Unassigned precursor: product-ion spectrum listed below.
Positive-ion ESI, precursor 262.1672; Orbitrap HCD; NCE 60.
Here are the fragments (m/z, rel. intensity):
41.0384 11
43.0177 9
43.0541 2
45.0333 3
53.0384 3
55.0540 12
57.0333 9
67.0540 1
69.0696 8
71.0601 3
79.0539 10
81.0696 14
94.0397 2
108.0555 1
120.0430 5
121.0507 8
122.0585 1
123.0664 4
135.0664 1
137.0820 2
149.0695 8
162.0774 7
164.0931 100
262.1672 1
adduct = [M+H]+
fragments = 164.0931 C7H10N5+, 81.0696 C6H9+, 79.0539 C6H7+, 55.0540 C4H7+, 41.0384 C3H5+
formula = C13H19N5O
rdbe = 7
groups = aniline nitrogen; imidazole; pyrimidine
smiles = CN(C)c1ncnc2c1ncn2CC1CCCOC1
